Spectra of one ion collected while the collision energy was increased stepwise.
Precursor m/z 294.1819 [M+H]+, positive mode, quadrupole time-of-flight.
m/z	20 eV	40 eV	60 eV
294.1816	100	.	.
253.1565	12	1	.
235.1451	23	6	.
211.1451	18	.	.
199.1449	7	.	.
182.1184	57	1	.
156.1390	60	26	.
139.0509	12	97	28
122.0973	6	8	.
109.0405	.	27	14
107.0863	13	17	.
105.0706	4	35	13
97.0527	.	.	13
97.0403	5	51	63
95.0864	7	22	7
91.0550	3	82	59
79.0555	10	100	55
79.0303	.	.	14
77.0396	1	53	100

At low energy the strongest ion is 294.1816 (C15H24N3O3+), but at high energy 77.0396 (C6H5+) outgrows it.
{"fragments": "211.1451 C11H19N2O2+, 182.1184 C10H16NO2+, 156.1390 C9H18NO+, 139.0509 C6H7N2O2+, 109.0405 C5H5N2O+, 107.0863 C8H11+, 105.0706 C8H9+, 97.0527 C5H7NO+", "formula": "C15H23N3O3", "name": "3-cyclobutyl-3-(methoxymethyl)-N-[(2-methyl-1,3-oxazol-5-yl)methyl]azetidine-1-carboxamide", "smiles": "COCC1(C2CCC2)CN(C(=O)NCc2cnc(C)o2)C1"}
